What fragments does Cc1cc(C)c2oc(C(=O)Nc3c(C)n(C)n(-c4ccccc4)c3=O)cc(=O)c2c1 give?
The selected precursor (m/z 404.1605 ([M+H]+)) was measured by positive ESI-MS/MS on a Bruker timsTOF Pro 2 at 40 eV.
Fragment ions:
117.071 77
127.055 4
128.063 6
129.071 51
145.066 100
173.061 43
175.076 4
197.072 5
201.056 66
226.087 3
230.092 3
238.096 2
240.077 3
311.103 4
326.150 6
386.151 19
